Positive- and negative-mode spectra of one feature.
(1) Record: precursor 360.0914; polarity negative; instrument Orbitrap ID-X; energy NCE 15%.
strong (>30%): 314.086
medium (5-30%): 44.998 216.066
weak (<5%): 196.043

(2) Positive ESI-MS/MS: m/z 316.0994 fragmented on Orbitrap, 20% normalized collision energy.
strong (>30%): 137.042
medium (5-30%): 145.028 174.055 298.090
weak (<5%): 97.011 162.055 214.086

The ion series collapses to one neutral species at 315.0932 from 360.0914 as [M+HCOO]-, 315.0921 from 316.0994 as [M+H]+.
1. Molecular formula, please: C17H17NO3S
2. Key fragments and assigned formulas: from the [M+HCOO]- precursor, 314.086 C17H16NO3S-, 216.066 C12H10NO3-
3. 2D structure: CC(O)(CNC(=O)c1cc2ccccc2o1)Cc1ccsc1
